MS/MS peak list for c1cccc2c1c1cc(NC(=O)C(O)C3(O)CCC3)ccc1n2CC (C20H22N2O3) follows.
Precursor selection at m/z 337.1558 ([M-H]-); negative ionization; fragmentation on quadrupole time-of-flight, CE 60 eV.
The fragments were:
mass | 180.0699 | 191.0621 | 207.0575 | 220.0629 | 191.0735 | 219.0551
RA | 999 | 202 | 51 | 39 | 27 | 23
ion | C12H8N2- | C13H7N2- | - | C14H8N2O- | - | C14H7N2O-
